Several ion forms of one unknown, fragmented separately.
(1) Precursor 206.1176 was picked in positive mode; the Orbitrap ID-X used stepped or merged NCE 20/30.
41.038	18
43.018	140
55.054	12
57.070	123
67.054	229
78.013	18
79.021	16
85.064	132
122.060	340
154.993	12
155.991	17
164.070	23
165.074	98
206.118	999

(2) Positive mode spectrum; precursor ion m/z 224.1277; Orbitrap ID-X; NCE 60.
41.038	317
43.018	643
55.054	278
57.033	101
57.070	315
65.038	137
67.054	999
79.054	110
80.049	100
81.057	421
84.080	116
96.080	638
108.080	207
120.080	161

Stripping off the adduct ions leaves 223.1209 from 206.1176 as [M+H-H2O]+; 223.1204 from 224.1277 as [M+H]+.
State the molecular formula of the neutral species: C12H17NO3
What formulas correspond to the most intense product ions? from the [M+H]+ precursor, 96.080 C6H10N+; 81.057 C5H7N+; 67.054 C5H7+; 43.018 C2H3O+; 41.038 C3H5+
SMILES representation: c1c(C(=O)O)c(C)n(C2CCCOC2)c1C
